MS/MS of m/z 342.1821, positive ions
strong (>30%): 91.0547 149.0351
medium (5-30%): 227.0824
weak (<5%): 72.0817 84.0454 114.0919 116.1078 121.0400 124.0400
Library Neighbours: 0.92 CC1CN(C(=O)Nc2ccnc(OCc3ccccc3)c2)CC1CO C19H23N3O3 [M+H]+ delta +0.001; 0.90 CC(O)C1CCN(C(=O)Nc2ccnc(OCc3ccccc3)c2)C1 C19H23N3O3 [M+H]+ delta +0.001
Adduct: [M+H]+
Candidate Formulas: C19H23N3O3 (+2.6 ppm), C13H25F2N3O5 (-4.1 ppm), C14H23F4N3O2 (+6.4 ppm); 41 CHNOPSFCl formulas within 10 ppm
Formula: C19H23N3O3
Precursor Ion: C19H24N3O3+
Fragments: 227.0824 C13H11N2O2+, 149.0351 C7H5N2O2+, 116.1078 C6H14NO+, 91.0547 C7H7+, 84.0454 C4H6NO+
Groups: urea, benzene ring, pyridine
Name: N-[2-(benzyloxy)pyridin-4-yl]-2-methyl-1,4-oxazepane-4-carboxamide
Smiles: CC1CN(C(=O)Nc2ccnc(OCc3ccccc3)c2)CCCO1
Instrument: Bruker timsTOF Pro 2
Collision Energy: 40 eV
Ccs: 186.2
